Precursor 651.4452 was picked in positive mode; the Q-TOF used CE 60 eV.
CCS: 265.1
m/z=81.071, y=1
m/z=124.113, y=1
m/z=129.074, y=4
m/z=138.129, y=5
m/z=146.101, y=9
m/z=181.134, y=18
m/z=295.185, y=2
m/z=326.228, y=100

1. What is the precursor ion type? [2M+H]+
2. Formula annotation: C17H31N3OS
3. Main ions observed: 326.228 C17H32N3OS+, 181.134 C10H17N2O+, 146.101 C7H16NS+, 138.129 C9H16N+, 129.074 C7H13S+
4. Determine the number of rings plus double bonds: 4
5. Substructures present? tertiary amine; urea; thioether; piperidine
6. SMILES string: CSC1CCCCC1NC(=O)NC1CC2CCCC(C1)N2C
